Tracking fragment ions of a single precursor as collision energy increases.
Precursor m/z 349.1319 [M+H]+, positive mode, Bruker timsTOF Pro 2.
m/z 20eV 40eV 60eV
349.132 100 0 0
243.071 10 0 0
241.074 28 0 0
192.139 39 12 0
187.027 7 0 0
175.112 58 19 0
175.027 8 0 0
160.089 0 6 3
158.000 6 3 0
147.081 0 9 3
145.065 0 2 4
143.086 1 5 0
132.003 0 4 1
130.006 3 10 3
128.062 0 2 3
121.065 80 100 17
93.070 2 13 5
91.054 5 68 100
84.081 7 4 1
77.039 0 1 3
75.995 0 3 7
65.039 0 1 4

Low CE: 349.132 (C18H22ClN2O3+) most intense. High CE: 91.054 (C7H7+) most intense.
1. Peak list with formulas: 241.074 C11H14ClN2O2+; 192.139 C12H18NO+; 175.112 C12H15O+; 130.006 C5H5ClNO+; 121.065 C8H9O+; 93.070 C7H9+; 91.054 C7H7+
2. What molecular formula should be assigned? C18H21ClN2O3
3. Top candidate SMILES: COc1ccccc1CC1CCCN1C(=O)Cc1c(C)noc1Cl
